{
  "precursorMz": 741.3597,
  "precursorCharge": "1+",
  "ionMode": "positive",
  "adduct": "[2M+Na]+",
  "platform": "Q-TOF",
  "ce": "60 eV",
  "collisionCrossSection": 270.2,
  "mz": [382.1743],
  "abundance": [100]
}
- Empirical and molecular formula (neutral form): C19H25N3O4
- For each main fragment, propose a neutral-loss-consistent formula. 382.1743 C19H25N3NaO4+
- What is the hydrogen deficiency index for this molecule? 9
